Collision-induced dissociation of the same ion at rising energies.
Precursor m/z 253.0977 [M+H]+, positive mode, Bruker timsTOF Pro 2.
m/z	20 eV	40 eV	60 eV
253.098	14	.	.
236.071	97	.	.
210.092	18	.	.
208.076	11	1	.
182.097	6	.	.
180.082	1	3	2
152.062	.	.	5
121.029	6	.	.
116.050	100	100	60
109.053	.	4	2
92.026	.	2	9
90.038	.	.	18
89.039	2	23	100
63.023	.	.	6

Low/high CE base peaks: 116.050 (C8H6N+) / 89.039 (C7H5+).
1. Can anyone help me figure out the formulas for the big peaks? 236.071 C15H10NO2+; 210.092 C14H12NO+; 208.076 C14H10NO+; 116.050 C8H6N+; 89.039 C7H5+
2. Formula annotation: C15H12N2O2
3. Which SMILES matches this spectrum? C(Oc1ccc(C(N)=O)cc1)c1ccccc1C#N
4. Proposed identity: 4-[(2-cyanophenyl)methoxy]benzamide
